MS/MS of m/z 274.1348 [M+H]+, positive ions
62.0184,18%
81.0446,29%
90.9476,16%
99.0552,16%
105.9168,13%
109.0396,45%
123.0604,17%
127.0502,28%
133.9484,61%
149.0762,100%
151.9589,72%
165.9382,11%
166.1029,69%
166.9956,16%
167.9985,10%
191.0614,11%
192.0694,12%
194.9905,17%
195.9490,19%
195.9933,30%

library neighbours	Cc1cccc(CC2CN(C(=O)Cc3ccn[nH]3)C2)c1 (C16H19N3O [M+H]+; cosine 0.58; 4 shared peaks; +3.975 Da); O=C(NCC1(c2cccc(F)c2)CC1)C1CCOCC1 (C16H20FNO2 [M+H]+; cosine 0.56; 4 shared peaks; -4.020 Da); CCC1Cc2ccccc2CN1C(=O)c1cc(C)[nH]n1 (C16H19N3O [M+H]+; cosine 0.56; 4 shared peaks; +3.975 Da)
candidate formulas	C15H16FN3O (-0.8 ppm), C7H20FN5O3S (+1.6 ppm), C17H20ClN (-3.3 ppm), C10H16F5N3 (+4.0 ppm), C12H17F2N3O2 (-5.0 ppm); 8 CHNOPSFCl formulas within 5 ppm
formula	C15H16FN3O
instrument	Orbitrap ID-X
collision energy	30% (normalized)
